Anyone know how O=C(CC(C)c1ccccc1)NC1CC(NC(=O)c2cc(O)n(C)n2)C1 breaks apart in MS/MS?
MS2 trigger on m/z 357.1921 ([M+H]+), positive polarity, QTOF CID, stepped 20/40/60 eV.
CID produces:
105.071: 40 C8H9+,
125.035: 100 C5H5N2O2+,
193.109: 12 C9H13N4O+,
194.093: 13 C9H12N3O2+,
211.119: 78 C9H15N4O2+,
357.193: 37 C19H25N4O3+
